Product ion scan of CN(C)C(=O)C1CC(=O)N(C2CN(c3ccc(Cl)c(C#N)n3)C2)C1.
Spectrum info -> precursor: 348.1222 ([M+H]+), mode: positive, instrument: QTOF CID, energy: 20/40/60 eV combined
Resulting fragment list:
M 5–30 %: 136.991, 154.087, 156.056, 183.114. S > 30 %: 140.071, 166.017, 192.033, 348.123.
